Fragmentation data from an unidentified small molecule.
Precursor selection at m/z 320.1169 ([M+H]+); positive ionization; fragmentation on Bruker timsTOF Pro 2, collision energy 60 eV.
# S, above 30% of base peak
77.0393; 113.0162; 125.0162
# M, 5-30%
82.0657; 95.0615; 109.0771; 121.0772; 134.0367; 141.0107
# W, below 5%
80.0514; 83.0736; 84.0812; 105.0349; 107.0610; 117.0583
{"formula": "C16H18ClN3O2", "groups": "carboxylic acid, tertiary amine, benzene ring, piperidine, pyrazole, aryl chloride", "smiles": "O=C(O)C(c1cccc(Cl)c1)N1CCC(c2cn[nH]c2)CC1"}
